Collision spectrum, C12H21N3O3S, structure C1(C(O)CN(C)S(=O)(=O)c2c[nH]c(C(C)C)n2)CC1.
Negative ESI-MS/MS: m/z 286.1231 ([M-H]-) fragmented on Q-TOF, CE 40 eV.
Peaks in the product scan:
65.015:4[C3HN2-] 108.070:100[C6H8N2-] 109.041:18 124.064:73 172.032:22[C6H8N2O2S-] 202.066:9[C7H12N3O2S-] 286.124:8[C12H20N3O3S-]
